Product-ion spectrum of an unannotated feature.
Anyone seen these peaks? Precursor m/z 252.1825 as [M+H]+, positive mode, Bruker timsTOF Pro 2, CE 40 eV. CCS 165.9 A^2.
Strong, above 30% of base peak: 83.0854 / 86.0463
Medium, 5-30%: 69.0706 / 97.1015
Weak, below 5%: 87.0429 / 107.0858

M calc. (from [M+H]+): 252.1825 - 1.0073 = 251.1752 Da
5 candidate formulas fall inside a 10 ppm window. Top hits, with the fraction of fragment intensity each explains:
C9H22FN5O2 -2.1 ppm, 40%
C12H21N5O +2.4 ppm, 100%
C10H26N3O2P -4.1 ppm, 99%
Fragment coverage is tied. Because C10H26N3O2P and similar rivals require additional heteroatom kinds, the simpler C12H21N5O is chosen (+2.4 ppm; RDBE 5).
Fragment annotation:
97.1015 C7H13+, loss of C5H9N5O
86.0463 CH4N5+, loss of C11H18O
83.0854 C6H11+, loss of C6H11N5O
69.0706 C5H9+, loss of C7H13N5O
The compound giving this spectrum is 2-(cyclohexylmethyl)-N-(1H-1,2,3,4-tetrazol-5-yl)butanamide, C12H21N5O, SMILES CCC(CC1CCCCC1)C(=O)Nc1nnn[nH]1.
